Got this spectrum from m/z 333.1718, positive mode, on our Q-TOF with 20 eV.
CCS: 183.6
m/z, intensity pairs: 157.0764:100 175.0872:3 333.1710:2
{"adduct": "[M+H]+", "formula": "C20H20N4O", "fragments": "157.0764 C10H9N2+", "smiles": "NC(=O)C1Cc2ccccc2CN1Cc1cnn(-c2ccccc2)c1"}
